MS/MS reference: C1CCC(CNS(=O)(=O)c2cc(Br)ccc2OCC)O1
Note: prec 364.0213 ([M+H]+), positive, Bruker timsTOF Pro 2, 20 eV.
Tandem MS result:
strong (>30%): 164.0383 [C5H10NO3S+] 85.0650 [C5H9O+] 84.0810 [C5H10N+] 218.9113 [C6H4BrO2S+] 264.9352 364.0223 [C13H19BrNO4S+] 262.9371 [C8H8BrO3S+]
medium (5-30%): 279.9637 [C8H11BrNO3S+] 109.9910 291.9638 [C9H11BrNO3S+] 67.0545 [C5H7+] 346.0129 [C13H17BrNO3S+]
